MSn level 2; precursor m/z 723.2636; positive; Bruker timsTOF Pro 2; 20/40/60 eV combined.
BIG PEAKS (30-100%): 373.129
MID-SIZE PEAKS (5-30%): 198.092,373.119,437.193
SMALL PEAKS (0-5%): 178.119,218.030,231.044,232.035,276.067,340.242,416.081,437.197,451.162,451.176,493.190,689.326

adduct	[2M+Na]+
formula	C19H18N4O3
smiles	CCOC(=O)c1ccc(NC(=O)c2cn(Cc3ccccc3)nn2)cc1
